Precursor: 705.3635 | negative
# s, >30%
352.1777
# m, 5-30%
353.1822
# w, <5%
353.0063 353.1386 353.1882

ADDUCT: [2M-H]-
FORMULA: C19H23N5O2
PRECURSOR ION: C38H45N10O4-
FRAGMENTS: 352.1777 C19H22N5O2-
RDBE: 11
INSTRUMENT: Bruker timsTOF Pro 2
COLLISION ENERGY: 40 eV
CCS: 263.9
